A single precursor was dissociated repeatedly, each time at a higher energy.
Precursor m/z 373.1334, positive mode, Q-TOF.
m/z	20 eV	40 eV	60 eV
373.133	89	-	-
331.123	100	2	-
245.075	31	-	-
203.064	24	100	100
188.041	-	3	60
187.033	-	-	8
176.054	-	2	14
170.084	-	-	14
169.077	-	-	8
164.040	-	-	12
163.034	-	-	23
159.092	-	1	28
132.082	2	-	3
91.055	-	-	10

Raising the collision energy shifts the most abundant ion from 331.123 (C16H19N4O2S+) to 203.064 (C11H11N2S+).
ADDUCT: [M+H]+
FRAGMENTS: 331.123 C16H19N4O2S+; 245.075 C13H13N2OS+; 203.064 C11H11N2S+; 188.041 C10H8N2S+
FORMULA: C18H20N4O3S
SMILES: C(c1csc(N(C(C)=O)c2ccc(C)cc2)n1)n1c(C(C)C)noc1=O
